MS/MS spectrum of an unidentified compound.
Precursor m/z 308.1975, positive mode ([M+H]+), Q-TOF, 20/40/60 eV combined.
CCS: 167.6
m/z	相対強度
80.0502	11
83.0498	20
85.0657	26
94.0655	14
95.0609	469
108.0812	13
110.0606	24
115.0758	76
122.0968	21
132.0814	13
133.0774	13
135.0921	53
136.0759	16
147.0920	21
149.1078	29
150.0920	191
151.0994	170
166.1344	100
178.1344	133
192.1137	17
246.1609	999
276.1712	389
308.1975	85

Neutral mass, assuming [M+H]+: 308.1975 - 1.0073 = 307.1902 Da.
How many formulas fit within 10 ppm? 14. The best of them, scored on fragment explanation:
C16H25N3O3 +2.1 ppm, 98%
C10H26N7O2P +5.4 ppm, 82%
C9H22FN9O2 +7.1 ppm, 73%
C11H23F2N7O -9.7 ppm, 65%
Note: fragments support C16H25N3O3 best. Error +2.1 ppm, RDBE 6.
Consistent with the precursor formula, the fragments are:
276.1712 C15H22N3O2+, loss of methanol (CH4O)
246.1609 C14H20N3O+, loss of C2H6O2
151.0994 C9H13NO+, loss of C7H13N2O2
150.0920 C9H12NO+, loss of C7H14N2O2
95.0609 C5H7N2+, loss of C11H19NO3
Portions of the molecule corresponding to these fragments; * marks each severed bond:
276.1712 *C1(C(=O)N2CCC(Cc3cnn(C)c3)C2)CCOCC1
95.0609 *Cc1cnn(C)c1
The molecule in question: 4-{[1-(4-methoxyoxane-4-carbonyl)pyrrolidin-3-yl]methyl}-1-methyl-1H-pyrazole (C16H25N3O3), SMILES C1C(Cc2cnn(C)c2)CCN1C(=O)C1(OC)CCOCC1.
